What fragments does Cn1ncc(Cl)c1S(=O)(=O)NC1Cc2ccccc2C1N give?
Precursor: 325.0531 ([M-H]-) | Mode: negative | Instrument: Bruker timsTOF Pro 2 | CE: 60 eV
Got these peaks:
**tall [30-100%]** 72.972, 77.965 [NO2S-], 87.996
**medium [5-30%]** 115.006 [C4H4ClN2-], 193.980 [C4H5ClN3O2S-]
**short [0-5%]** 63.962 [O2S-]
Collision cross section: 167.7
